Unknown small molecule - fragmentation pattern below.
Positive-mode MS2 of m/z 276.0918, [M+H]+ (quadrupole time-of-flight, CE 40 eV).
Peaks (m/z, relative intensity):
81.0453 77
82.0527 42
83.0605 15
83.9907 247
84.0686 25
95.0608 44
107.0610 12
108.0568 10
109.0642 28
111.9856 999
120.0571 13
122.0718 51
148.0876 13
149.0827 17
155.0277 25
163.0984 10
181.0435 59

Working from [M+H]+: M = 276.0918 - 1.0073 = 275.0845 Da.
Elemental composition C12H13N5OS (+1.6 ppm, RDBE 9), picked from 31 formulas within 10 ppm.
Explaining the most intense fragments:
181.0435 C8H9N2OS+, loss of C4H5N3
122.0718 C6H8N3+, loss of C6H6N2OS
111.9856 C4H2NOS+, loss of C8H12N4
95.0608 C5H7N2+, loss of C7H7N3OS
83.9907 C3H2NS+, loss of C9H12N4O
82.0527 C4H6N2+, loss of C8H8N3OS
81.0453 C4H5N2+, loss of C8H9N3OS
Identification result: 2-[4-(1,3-thiazole-5-carbonyl)piperazin-1-yl]pyrazine (C12H13N5OS) with SMILES O=C(c1cncs1)N1CCN(c2cnccn2)CC1.
Remember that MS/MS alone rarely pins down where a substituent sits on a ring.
